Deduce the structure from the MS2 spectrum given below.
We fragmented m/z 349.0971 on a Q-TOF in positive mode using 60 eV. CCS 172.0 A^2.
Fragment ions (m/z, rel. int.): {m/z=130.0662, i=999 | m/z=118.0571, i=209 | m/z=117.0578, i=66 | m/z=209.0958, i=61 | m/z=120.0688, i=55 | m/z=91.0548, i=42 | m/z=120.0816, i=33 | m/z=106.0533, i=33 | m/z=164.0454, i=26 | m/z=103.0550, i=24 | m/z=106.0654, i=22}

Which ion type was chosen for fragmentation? [M+H]+
Deduce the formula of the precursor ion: C15H17N4O4S+
Assign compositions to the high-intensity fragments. 130.0662 C9H8N+; 120.0688 C7H8N2+; 117.0578 C8H7N+
Characteristic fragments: 91.0548 = benzyl/tropylium
What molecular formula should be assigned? C15H16N4O4S
double_bond_equivalents: 10
Propose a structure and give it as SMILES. CS(=O)(=O)N1CCN(c2ccc([N+](=O)[O-])cn2)Cc2ccccc21
